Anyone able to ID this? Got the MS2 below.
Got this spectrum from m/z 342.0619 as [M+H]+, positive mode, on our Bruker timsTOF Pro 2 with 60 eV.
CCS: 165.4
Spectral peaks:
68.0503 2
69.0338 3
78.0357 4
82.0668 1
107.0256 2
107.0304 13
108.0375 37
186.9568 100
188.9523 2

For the [M+H]+ case the neutral comes to 342.0619 - 1.0073 = 341.0546 Da.
The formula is C14H17BrFN3O (+2.1 ppm, RDBE 7).
Explained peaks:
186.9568 C7H5BrF+, loss of C7H13N3O
108.0375 C7H5F+, loss of C7H13BrN3O
107.0304 C7H4F+, loss of C7H14BrN3O
Substructure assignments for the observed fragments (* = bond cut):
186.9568 *Cc1ccc(F)cc1Br
108.0375 *Cc1ccc(F)cc1*
107.0304 *Cc1ccc(F)cc1*
Hit: 3-[(1R,5S,6R)-3-azabicyclo[3.1.0]hexan-6-yl]-1-[(2-bromo-4-fluorophenyl)methyl]-1-methylurea, C14H17BrFN3O, CN(Cc1ccc(F)cc1Br)C(=O)NC1C2CNCC21
